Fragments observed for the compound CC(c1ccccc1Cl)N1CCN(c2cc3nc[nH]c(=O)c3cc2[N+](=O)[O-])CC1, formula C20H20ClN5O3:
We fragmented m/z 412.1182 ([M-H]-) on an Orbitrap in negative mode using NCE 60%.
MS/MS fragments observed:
**+++ (30-100%)** 198.054	185.046 [C9H5N4O-]
**++ (5-30%)** 226.073 [C11H8N5O-]	217.036 [C9H5N4O3-]	213.041 [C10H5N4O2-]	201.041 [C9H5N4O2-]	200.033	199.062 [C10H7N4O-]	197.046 [C10H5N4O-]	186.030 [C9H4N3O2-]	184.038	172.052	172.038	171.031 [C8H3N4O-]	158.035 [C8H4N3O-]	156.056 [C9H6N3-]	146.035 [C7H4N3O-]	142.040 [C8H4N3-]	129.033 [C7H3N3-]
**+ (0-5%)** 173.046 [C8H5N4O-]
